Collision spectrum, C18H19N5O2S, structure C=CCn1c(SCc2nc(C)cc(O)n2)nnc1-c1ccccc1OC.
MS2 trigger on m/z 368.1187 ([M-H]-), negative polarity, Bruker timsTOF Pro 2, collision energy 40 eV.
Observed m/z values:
# mz,height,annotation
81.046,14,C4H5N2-
118.030,56,
122.048,17,
123.056,26,C6H7N2O-
153.013,100,C6H5N2OS-
191.016,16,
205.031,12,
214.044,16,C11H8N3S-
CCS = 184.4
